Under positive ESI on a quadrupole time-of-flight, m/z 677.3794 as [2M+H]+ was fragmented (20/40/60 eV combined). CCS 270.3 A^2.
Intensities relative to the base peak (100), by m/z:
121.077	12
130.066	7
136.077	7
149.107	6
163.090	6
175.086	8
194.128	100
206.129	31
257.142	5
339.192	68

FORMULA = C18H22N6O
SMILES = Cc1nc(NCC2CCC(=O)N(C)C2c2cnn(C)c2)ccc1C#N
